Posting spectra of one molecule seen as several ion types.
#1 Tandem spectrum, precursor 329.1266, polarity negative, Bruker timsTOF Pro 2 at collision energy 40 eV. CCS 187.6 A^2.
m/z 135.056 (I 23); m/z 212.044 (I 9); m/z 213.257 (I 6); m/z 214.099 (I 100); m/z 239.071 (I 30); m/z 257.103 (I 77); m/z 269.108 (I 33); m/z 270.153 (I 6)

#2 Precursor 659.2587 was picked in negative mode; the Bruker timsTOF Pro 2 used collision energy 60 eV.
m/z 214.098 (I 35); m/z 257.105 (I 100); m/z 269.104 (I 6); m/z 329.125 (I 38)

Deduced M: 330.1339 from 329.1266 as [M-H]-; 330.1330 from 659.2587 as [2M-H]-.
Question: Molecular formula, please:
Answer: C16H18N4O4
Question: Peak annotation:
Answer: from the [2M-H]- precursor, 329.125 C16H17N4O4-; 269.104 C14H13N4O2-; 257.105 C13H13N4O2-; 214.098 C12H12N3O-
Question: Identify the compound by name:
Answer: 3-{[4-(1,3-dimethyl-1H-pyrazole-4-amido)phenyl]formamido}propanoic acid
Question: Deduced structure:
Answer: Cc1nn(C)cc1C(=O)Nc1ccc(C(=O)NCCC(=O)O)cc1
